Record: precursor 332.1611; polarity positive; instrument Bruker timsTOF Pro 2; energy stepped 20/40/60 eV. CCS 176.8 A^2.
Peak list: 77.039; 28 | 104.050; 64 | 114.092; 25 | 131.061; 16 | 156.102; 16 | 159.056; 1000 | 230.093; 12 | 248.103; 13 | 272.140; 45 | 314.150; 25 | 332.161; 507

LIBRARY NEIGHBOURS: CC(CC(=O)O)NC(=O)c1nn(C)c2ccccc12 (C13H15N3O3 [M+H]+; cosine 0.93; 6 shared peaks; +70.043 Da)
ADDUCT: [M+H]+
NEUTRAL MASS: 331.1532
CANDIDATE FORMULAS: C17H21N3O4 (+1.9 ppm), C14H25ClF3NO2 (+3.7 ppm), C9H25N5O6S (+3.8 ppm), C11H22N7O3P (+5.0 ppm), C10H18FN9O3 (+6.5 ppm); 44 CHNOPSFCl formulas within 10 ppm
FORMULA: C17H21N3O4
FRAGMENTS: 272.140 C15H18N3O2+, 159.056 C9H7N2O+, 104.050 C7H6N+
NEUTRAL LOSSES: C2H4O2 (acetic acid) to 272.140
DIAGNOSTIC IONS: 77.039 = phenyl
GROUPS: carboxylic acid; amide; benzene ring; pyrazole
SMILES: Cn1nc(C(=O)N(CCC(=O)O)CC2CCCO2)c2ccccc21
